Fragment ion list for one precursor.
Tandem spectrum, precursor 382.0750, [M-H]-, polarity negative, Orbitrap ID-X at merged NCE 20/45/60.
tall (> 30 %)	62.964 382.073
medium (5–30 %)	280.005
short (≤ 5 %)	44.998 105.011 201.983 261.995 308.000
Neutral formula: C15H24Cl2NO4P. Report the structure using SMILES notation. C(C)OC(OCC)P(=O)(O)CCCNCc1ccc(Cl)c(Cl)c1.
